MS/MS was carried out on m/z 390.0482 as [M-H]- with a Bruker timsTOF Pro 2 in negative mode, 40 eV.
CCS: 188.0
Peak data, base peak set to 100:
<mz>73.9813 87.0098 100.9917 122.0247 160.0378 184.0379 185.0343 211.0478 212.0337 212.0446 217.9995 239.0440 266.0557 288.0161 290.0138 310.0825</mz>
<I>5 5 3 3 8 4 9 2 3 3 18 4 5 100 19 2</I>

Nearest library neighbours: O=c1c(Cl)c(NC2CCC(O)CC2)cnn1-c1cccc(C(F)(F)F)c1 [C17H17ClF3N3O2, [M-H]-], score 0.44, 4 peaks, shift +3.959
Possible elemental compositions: C14H13F4N5S2 (+1.6 ppm), C15H13ClF3N3O4 (+2.1 ppm), C16H14ClF4N3S (+5.5 ppm), C10H20Cl2FN7S2 (-7.1 ppm), C18H10ClN7O2 (-7.6 ppm); 188 CHNOPSFCl formulas within 10 ppm
Write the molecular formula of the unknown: C15H13ClF3N3O4
Major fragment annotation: 288.0161 C11H6ClF3N3O-, 239.0440 C11H6F3N2O-, 87.0098 C3H3O3-
Compound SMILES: CC(O)(CNc1cnn(-c2cccc(C(F)(F)F)c2)c(=O)c1Cl)C(=O)O
